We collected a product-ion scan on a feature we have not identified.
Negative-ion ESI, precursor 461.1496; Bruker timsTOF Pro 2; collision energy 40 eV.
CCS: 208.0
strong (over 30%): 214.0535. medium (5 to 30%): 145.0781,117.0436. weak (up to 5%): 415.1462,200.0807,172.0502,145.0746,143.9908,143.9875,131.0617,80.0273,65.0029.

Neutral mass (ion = [M+HCOO]-): 461.1496 - 44.9982 = 416.1514 Da.
Candidates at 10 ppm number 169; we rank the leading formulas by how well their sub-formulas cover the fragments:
C20H24N4O4S -1.0 ppm, 100%
C17H22F2N4O6 +1.6 ppm, 100%
C18H18F2N8O2 -1.6 ppm, 100%
C20H21F5N2O2 -2.2 ppm, 100%
C21H25FN4S2 +2.2 ppm, 100%
Fragment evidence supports C20H24N4O4S and C17H22F2N4O6 equally; accepted formula C20H24N4O4S at -1.0 ppm with RDBE 11.
So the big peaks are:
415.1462 C20H23N4O4S-, loss of formic acid from the adduct (CH2O2)
214.0535 C9H12NO3S-, loss of C12H13N3O3
145.0781 C9H9N2-, loss of C12H16N2O6S
Annotation: CCn1c(CNC(=O)c2cc(S(=O)(=O)N3CCCC3)c(C)o2)nc2ccccc21, C20H24N4O4S
